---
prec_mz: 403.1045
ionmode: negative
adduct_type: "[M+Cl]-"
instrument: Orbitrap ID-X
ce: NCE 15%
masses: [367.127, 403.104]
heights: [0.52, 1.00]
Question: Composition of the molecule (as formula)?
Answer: C18H19F3N2O3
Question: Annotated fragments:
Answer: 367.127 C18H18F3N2O3-
Question: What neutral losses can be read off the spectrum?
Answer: ClH (hydrogen chloride) to 367.127
Question: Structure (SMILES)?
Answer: COCCn1cc(C(=O)NC(C)c2cccc(C(F)(F)F)c2)ccc1=O
